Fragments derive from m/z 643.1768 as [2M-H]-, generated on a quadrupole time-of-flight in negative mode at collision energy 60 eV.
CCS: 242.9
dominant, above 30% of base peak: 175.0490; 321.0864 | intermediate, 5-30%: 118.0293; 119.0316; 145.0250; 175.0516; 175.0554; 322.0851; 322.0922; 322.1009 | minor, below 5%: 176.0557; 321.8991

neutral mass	322.0929
formula	C16H13F3N2O2
fragments	175.0516 C9H7N2O2-; 118.0293 C7H4NO-
groups	amide; benzene ring; trifluoromethyl
smiles	CNC(=O)c1ccc(NC(=O)c2ccc(C(F)(F)F)cc2)cc1
